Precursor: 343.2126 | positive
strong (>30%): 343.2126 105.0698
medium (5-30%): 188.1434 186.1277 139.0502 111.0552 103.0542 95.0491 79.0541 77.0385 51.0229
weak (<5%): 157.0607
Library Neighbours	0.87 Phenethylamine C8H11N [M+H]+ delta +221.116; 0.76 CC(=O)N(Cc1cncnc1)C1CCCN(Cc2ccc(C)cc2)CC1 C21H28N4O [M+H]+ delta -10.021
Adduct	[M+H]+
Neutral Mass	342.2056
Candidate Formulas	C9H24F2N10O2 (+0.4 ppm), C19H26N4O2 (-0.7 ppm), C11H28ClFN8O (-1.6 ppm), C12H23FN10O (+3.8 ppm); 17 CHNOPSFCl formulas within 5 ppm
Formula	C19H26N4O2
Fragments	105.0698 C8H9+, 95.0491 C6H7O+, 79.0541 C6H7+, 77.0385 C6H5+, 51.0229 C4H3+
Smiles	c1(CCN2CCC(CNC(=O)C3=NN(C)C(=O)CC3)C2)ccccc1
Instrument	Orbitrap ID-X, MSn scans merged into one pseudo-MS2
Collision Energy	stepped or merged NCE 20/40/45/60
